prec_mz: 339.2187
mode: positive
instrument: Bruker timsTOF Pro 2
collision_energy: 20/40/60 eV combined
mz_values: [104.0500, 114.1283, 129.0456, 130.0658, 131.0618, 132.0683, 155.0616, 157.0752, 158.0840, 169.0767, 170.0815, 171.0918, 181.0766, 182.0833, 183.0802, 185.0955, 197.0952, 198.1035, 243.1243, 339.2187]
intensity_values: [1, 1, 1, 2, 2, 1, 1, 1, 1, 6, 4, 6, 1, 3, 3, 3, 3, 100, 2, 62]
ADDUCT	[M+H]+
FORMULA	C20H26N4O
SMILES	Cc1ccnc(-c2ccc(NCC(=O)NC3CCC(C)CC3)cc2)n1
NAME	N-(4-methylcyclohexyl)-2-{[4-(4-methylpyrimidin-2-yl)phenyl]amino}acetamide
